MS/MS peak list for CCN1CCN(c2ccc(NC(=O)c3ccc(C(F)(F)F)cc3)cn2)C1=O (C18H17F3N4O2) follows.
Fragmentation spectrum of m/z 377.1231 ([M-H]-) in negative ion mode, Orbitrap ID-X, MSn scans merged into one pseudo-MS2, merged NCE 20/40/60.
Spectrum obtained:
Large (over 30%): 68.996	145.027	377.123. Medium (5 to 30%): 160.051	231.089. Small (up to 5%): 41.998	91.030	119.025	133.041	160.015	189.017.
